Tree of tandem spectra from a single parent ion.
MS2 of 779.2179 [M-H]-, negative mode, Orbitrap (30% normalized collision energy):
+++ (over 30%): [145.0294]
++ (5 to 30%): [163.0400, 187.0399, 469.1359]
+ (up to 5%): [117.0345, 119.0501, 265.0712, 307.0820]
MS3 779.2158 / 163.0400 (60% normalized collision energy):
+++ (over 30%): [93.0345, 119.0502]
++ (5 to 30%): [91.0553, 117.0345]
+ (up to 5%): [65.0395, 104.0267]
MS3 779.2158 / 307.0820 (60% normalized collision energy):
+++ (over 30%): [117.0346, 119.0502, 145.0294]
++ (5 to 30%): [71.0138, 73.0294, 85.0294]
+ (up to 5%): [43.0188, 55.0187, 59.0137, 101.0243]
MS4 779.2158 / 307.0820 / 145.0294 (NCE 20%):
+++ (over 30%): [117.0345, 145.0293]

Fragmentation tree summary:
C39H39O17-, minus C30H32O14 gives C9H7O3-
C39H39O17-, minus C24H24O10 gives C15H15O7-, minus C6H10O5 gives C9H5O2-
{"formula": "C39H40O17", "class": "Cinnamic acids and derivatives / Hydroxycinnamic acids and derivatives", "name": "Myricadenin A", "smiles": "O=C(C=Cc1ccc(O)cc1)OCC1OC(OC2(CO)OC(CO)C(OC(=O)C=Cc3ccc(O)cc3)C2O)C(OC(=O)C=Cc2ccc(O)cc2)C(O)C1O"}
